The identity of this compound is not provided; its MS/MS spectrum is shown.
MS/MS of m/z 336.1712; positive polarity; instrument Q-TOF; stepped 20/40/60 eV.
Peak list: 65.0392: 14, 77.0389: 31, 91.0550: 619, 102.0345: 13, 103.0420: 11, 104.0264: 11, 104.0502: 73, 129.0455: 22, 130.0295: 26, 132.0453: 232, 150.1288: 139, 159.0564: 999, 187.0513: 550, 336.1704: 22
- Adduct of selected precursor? [M+H]+
- Theoretical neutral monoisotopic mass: 335.1634
- Precursor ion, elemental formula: C20H22N3O2+
- Note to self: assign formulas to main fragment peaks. 187.0513 C10H7N2O2+, 159.0564 C9H7N2O+, 91.0550 C7H7+
- Fragment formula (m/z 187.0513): C10H7N2O2+
- To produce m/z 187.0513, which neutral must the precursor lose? C10H15N
- List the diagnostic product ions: 91.0550 = benzyl/tropylium; 77.0389 = phenyl
- What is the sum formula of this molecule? C20H21N3O2
- What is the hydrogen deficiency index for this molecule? 12
- What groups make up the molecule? amide; benzene ring
- Please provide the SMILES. CC(C)N(Cc1ccccc1)C(=O)Cn1ncc2ccccc2c1=O
